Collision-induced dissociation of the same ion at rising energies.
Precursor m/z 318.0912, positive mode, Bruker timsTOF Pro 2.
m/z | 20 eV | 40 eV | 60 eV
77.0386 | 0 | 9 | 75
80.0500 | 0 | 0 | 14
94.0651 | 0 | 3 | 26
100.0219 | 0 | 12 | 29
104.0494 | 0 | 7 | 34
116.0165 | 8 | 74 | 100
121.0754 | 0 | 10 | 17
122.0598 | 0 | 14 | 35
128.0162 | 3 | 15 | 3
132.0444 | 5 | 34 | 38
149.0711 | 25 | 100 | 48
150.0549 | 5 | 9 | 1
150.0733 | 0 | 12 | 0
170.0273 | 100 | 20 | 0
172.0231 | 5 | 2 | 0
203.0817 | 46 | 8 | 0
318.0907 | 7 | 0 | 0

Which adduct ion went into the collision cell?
[M+H]+
Formula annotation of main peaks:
203.0817 C11H11N2O2+; 149.0711 C8H9N2O+; 128.0162 C5H6NOS+; 116.0165 C4H6NOS+; 100.0219 C4H6NS+; 77.0386 C6H5+
Which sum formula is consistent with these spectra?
C15H15N3O3S
Structural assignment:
c1ccccc1OCc1noc(CCn2c(C)csc2=O)n1
